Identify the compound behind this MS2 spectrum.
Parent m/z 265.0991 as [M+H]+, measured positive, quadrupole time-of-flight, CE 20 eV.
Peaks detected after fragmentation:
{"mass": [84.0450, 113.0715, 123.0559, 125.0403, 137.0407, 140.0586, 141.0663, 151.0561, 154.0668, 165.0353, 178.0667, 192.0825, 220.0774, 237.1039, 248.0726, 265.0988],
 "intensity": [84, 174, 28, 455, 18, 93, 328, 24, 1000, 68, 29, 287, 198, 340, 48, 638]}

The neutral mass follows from [M+H]+ as 265.0991 - 1.0073 = 264.0918 Da.
The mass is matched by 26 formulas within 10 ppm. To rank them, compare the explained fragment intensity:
C13H13FN2O3 +3.0 ppm, 100%
C7H14FN6O2P +6.9 ppm, 100%
C8H14ClFN6O +6.3 ppm, 90%
C10H17FN2O3S -9.7 ppm, 77%
C10H14F2N2O4 -1.3 ppm, 70%
Tie-break: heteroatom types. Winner C13H13FN2O3 (+3.0 ppm, RDBE 8); runner-up C7H14FN6O2P needs more element kinds.
Fragment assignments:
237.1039 C12H14FN2O2+, loss of carbon monoxide (CO)
192.0825 C11H11FNO+, loss of C2H3NO2
154.0668 C8H9FNO+, loss of C5H5NO2
141.0663 C6H9N2O2+, loss of C7H5FO
125.0403 C7H6FO+, loss of C6H8N2O2
Each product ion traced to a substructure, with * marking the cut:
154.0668 *NC(*)Cc1ccc(O)c(F)c1
141.0663 *C1NC(=O)C2(CC2)NC1=O
125.0403 *Cc1ccc(O)c(F)c1
Pretty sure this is 6-[(3-fluoro-4-hydroxyphenyl)methyl]-4,7-diazaspiro[2.5]octane-5,8-dione, C13H13FN2O3, SMILES O=C1NC2(CC2)C(=O)NC1Cc1ccc(O)c(F)c1.
